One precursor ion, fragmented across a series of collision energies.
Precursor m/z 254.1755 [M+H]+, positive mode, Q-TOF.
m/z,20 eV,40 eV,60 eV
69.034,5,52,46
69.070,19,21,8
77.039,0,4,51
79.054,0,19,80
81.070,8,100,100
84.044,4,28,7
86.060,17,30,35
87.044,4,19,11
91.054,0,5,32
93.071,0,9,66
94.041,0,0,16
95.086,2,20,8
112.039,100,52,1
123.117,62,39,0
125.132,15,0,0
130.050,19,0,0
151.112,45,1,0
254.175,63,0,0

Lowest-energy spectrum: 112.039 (C5H6NO2+) on top. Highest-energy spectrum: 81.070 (C6H9+) on top.
Main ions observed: 151.112 C10H15O+; 130.050 C5H8NO3+; 125.132 C9H17+; 123.117 C9H15+; 112.039 C5H6NO2+; 95.086 C7H11+; 94.041 C6H6O+; 93.071 C7H9+. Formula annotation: C14H23NO3. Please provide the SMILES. C(C)(C)=CC1C(C(=O)NCCCC(=O)O)C1(C)C. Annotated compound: 4-{[2,2-dimethyl-3-(2-methylprop-1-en-1-yl)cyclopropyl]formamido}butanoic acid.
